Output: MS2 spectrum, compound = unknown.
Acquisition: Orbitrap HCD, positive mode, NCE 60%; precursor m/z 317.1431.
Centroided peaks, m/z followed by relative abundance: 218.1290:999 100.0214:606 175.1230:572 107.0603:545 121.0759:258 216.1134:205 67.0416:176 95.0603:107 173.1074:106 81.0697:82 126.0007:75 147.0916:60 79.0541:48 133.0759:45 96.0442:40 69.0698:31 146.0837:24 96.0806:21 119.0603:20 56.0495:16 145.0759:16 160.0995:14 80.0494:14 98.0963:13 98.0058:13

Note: [M+H]+ assumed; M = 317.1431 - 1.0073 = 316.1358 Da.
Only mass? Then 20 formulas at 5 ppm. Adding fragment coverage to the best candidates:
C16H20N4OS +0.1 ppm, 100%
C14H22FN2O3P +1.9 ppm, 54%
C13H21FN4O2S -3.5 ppm, 95%
C13H18F2N4O3 +3.6 ppm, 78%
C11H15F3N8 -4.3 ppm, 53%
Most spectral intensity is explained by C16H20N4OS; it sits at +0.1 ppm with RDBE 9.
Fragment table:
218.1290 C12H16N3O+, loss of C4H5NS
175.1230 C11H15N2+, loss of C5H6N2OS
121.0759 C7H9N2+, loss of C9H12N2OS
107.0603 C6H7N2+, loss of C10H14N2OS
100.0214 C4H6NS+, loss of C12H15N3O
Annotated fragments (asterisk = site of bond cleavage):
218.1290 *C(=O)NCC1CCN(c2ccccn2)CC1
175.1230 *CC1CCN(c2ccccn2)CC1
100.0214 *Nc1cccs1
Hence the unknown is c1ccc(N2CCC(CNC(=O)Nc3cccs3)CC2)nc1, corresponding to C16H20N4OS.
